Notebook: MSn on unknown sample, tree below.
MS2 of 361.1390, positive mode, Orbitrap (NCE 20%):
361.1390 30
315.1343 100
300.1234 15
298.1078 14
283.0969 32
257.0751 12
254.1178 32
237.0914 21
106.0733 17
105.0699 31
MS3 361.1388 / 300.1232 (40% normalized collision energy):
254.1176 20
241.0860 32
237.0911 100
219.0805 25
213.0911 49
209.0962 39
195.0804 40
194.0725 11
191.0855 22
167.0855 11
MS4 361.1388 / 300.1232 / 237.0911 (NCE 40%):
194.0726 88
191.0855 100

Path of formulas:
C18H21N2O6+, minus CH3NO2 gives C17H18NO4+, minus CH5NO2 gives C16H13O2+
1. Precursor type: [M+H]+
2. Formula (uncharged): C18H20N2O6
3. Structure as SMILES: c1c(CC(N)C(=O)O)ccc(O)c1-c1cc(CC(N)C(=O)O)ccc1O
4. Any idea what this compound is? L,L-dityrosine
